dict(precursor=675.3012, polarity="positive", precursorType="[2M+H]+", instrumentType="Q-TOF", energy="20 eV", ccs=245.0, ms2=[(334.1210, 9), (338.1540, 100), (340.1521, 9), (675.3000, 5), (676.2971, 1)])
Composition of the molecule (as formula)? C16H23N3O3S
